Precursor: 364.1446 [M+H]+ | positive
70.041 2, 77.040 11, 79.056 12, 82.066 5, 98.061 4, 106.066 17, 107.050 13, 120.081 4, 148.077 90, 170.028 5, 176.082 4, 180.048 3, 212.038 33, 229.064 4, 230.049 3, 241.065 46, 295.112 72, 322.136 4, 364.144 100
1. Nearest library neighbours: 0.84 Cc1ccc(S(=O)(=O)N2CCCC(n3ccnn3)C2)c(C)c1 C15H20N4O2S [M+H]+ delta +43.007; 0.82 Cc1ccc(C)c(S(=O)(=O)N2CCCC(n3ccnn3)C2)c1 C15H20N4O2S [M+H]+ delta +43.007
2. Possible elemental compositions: C16H21N5O3S (+2.2 ppm), C10H24Cl2FN7O2 (+5.7 ppm), C13H23Cl2N7O (+8.8 ppm); 84 CHNOPSFCl formulas within 10 ppm
3. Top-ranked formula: C16H21N5O3S
4. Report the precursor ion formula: C16H22N5O3S+
5. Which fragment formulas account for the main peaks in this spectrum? 295.112 C14H19N2O3S+, 241.065 C10H13N2O3S+, 148.077 C9H10NO+
6. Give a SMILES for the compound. CC(=O)Nc1cc(S(=O)(=O)N2CCC(n3cncn3)CC2)ccc1C
7. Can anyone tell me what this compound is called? N-(2-methyl-5-{[4-(1H-1,2,4-triazol-1-yl)piperidin-1-yl]sulfonyl}phenyl)acetamide
8. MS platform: Bruker timsTOF Pro 2
9. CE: stepped 20/40/60 eV
10. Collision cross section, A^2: 177.8
